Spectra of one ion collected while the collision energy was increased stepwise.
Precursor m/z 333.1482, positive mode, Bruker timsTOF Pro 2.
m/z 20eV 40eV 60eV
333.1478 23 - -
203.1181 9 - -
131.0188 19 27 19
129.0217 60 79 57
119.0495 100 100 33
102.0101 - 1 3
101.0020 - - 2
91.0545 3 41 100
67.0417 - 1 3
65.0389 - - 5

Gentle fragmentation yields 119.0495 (C8H7O+) as the main ion, while stronger fragmentation makes 91.0545 (C7H7+) the main ion.
What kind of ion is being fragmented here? [M+H]+
Formula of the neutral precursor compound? C17H21ClN4O
Compound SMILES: Cc1ccc(C(=O)N2CCN(Cc3c(Cl)cnn3C)CC2)cc1
